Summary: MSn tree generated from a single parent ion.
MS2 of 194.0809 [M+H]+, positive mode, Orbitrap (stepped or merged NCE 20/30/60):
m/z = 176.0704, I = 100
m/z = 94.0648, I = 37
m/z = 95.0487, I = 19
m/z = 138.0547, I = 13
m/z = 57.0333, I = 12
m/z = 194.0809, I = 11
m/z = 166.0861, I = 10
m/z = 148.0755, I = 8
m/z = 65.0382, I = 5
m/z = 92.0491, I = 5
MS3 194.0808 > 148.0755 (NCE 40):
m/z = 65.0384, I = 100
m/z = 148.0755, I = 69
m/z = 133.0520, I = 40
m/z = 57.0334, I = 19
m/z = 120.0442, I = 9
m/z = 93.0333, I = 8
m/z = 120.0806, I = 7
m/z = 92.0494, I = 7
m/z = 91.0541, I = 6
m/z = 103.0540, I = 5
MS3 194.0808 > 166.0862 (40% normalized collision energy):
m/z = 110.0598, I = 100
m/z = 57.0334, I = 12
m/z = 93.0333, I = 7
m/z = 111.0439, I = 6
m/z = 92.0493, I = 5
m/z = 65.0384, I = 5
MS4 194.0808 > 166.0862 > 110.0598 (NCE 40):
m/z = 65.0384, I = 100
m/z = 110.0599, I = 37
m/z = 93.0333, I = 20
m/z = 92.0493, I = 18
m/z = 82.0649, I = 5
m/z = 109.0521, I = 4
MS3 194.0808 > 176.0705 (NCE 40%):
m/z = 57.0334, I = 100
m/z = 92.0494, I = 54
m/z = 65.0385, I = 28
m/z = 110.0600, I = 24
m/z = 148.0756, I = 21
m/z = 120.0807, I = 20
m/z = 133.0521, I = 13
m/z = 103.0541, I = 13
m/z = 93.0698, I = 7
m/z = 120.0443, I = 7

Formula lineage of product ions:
C10H12NO3+ -(CH2O2)-> C9H10NO+
C10H12NO3+ -(CO)-> C9H12NO2+ -(C3H4O)-> C6H8NO+
C10H12NO3+ -(H2O)-> C10H10NO2+
formula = C10H11NO3
smiles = CCC(=O)Nc1cccc(C(=O)O)c1
